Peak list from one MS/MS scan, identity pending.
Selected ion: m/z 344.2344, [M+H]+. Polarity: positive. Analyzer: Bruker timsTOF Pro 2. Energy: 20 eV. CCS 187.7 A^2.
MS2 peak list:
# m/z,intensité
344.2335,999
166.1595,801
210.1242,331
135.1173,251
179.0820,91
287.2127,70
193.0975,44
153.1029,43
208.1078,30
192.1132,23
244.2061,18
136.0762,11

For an [M+H]+ ion, the uncharged species has mass 344.2344 - 1.0073 = 343.2271 Da.
Candidate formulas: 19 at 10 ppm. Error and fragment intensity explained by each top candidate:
C20H29N3O2 +3.3 ppm, 100%
C15H30ClN7 +5.8 ppm, 95%
C13H26FN9O +7.8 ppm, 95%
A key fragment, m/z 153.1029, matches C8H13N2O+ derived from C20H29N3O2 and has no counterpart in C15H30ClN7.
The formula C20H29N3O2 best accounts for the observed fragments, at +3.3 ppm and RDBE 8.
Main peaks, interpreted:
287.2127 C18H27N2O+, loss of C2H3NO
210.1242 C10H16N3O2+, loss of C10H14
179.0820 C9H11N2O2+, loss of C11H19N
166.1595 C11H20N+, loss of C9H10N2O2
135.1173 C10H15+, loss of C10H15N3O2
Candidate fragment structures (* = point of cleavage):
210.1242 *N(C)C(=O)c1[nH]c(C)c(C(N)=O)c1CC
179.0820 *C(=O)c1[nH]c(C)c(C(N)=O)c1CC
166.1595 *N(C)C1C2CC3CC(C2)CC1C3
135.1173 *C1C2CC3CC(C2)CC1C3
Formula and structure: C20H29N3O2; CCc1c(C(=O)N(C)C2C3CC4CC(C3)CC2C4)[nH]c(C)c1C(N)=O
